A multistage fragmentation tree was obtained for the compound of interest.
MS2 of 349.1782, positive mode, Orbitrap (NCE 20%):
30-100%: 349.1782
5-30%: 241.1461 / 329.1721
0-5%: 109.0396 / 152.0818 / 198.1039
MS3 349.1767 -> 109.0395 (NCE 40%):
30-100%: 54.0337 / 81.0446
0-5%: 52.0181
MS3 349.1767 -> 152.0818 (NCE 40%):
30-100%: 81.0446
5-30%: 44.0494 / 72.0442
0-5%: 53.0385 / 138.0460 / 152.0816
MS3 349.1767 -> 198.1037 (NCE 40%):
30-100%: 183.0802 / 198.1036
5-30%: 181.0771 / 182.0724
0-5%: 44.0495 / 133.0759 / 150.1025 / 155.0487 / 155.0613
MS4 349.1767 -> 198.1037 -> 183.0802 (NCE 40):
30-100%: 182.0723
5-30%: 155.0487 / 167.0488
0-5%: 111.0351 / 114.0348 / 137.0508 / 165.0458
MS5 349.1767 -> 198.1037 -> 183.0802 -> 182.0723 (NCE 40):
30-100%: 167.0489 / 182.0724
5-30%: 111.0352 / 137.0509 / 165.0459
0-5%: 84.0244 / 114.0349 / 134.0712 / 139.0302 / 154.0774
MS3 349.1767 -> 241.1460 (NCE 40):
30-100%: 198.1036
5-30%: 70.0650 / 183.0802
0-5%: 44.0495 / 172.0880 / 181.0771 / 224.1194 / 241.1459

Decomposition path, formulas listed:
C16H22FN6O2+ -(C11H17FN4O)-> C5H5N2O+
C16H22FN6O2+ -(C9H12FN3O)-> C7H10N3O+
C16H22FN6O2+ -(C7H9N3O)-> C9H13FN3O+ -(CH3)-> C8H10FN3O+ -(H)-> C8H9FN3O+
C16H22FN6O2+ -(C5H4N2O)-> C11H18FN4O+
{"adduct": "[M+H]+", "formula": "C16H21FN6O2", "smiles": "CC(C)c1nc(N2CCN(C(=O)Cn3cccn3)CC2)[nH]c(=O)c1F"}
